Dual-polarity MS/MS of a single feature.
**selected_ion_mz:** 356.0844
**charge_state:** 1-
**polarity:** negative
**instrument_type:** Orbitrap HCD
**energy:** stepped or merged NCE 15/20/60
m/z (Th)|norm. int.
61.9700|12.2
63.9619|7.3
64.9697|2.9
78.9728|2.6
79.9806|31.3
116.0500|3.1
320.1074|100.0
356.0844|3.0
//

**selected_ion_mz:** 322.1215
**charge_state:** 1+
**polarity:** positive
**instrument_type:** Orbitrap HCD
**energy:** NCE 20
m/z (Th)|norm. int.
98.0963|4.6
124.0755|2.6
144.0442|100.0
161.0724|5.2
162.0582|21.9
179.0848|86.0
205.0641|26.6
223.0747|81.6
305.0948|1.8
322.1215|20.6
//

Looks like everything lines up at 321.1150 from 356.0844 as [M+Cl]-, 321.1142 from 322.1215 as [M+H]+ neutral.
{"formula": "C15H19N3O3S", "fragments": "from the [M+H]+ precursor, 205.0641 C7H13N2O3S+; 179.0848 C6H15N2O2S+; 162.0582 C6H12NO2S+; 144.0442 C9H6NO+; 98.0963 C6H12N+", "smiles": "c12ccccc1cc(C(=O)N1CCCC(CS(N)(=O)=O)C1)[nH]2"}
